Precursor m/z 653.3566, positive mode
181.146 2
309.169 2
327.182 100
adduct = [2M+H]+
formula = C18H22N4O2
name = 1-(2,3-dihydro-1-benzofuran-2-carbonyl)-4-(4-ethyl-4H-1,2,4-triazol-3-yl)piperidine
smiles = O=C(C1Cc2ccccc2O1)N1CCC(c2nncn2CC)CC1
instrument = Bruker timsTOF Pro 2
collision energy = 40 eV
ccs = 244.2
